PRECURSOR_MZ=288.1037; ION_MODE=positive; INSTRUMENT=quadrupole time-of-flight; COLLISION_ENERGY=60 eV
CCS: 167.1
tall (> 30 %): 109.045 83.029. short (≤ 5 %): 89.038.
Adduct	[M+H]+
Formula	C16H14FNO3
Fragments	109.045 C7H6F+; 89.038 C7H5+
Diagnostic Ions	109.045 = fluorobenzyl
Smiles	CN(Cc1ccc(F)cc1)C(=O)c1cccc(C(=O)O)c1
